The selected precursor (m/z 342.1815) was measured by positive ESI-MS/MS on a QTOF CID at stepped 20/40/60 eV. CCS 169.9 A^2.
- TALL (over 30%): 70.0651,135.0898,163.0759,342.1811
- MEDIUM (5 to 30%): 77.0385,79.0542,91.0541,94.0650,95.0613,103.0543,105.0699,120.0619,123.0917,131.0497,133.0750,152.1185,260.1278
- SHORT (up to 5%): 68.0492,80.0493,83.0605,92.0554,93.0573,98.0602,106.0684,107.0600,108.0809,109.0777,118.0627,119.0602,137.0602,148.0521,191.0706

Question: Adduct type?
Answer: [M+H]+
Question: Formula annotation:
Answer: C19H23N3O3
Question: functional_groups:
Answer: amide, methoxy, benzene ring, pyrrolidine, pyrazole
Question: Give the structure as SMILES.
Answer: COc1cccc2c1OCC(C(=O)N1CCCC1c1cnn(C)c1)C2
